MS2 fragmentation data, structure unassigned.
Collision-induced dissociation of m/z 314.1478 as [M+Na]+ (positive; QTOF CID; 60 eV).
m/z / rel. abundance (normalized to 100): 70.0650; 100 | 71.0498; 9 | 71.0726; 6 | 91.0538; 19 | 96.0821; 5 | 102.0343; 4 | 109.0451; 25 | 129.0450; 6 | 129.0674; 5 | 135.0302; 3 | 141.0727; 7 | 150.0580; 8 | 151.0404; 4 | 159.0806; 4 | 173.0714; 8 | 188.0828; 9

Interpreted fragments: 188.0828 C10H10N3O+, 71.0498 C4H7O+, 70.0650 C4H8N+. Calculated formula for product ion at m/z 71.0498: C4H7O+. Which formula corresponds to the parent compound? C15H21N3O3. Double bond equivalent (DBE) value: 7. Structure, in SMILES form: O=C(CC1CCCO1)N1CCCC1c1noc(C2CC2)n1.
